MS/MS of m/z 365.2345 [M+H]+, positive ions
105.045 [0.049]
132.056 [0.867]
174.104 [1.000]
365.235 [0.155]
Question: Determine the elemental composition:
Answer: C22H28N4O
Question: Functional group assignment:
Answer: tertiary amine; benzene ring; pyridine; piperidine; pyrazole
Question: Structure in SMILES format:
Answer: Cc1ccc(OC2CCN(Cc3cnc4c(cnn4C(C)C)c3)CC2)cc1
Question: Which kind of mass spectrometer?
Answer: Bruker timsTOF Pro 2
Question: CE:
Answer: 20/40/60 eV combined
Question: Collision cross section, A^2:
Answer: 204.1
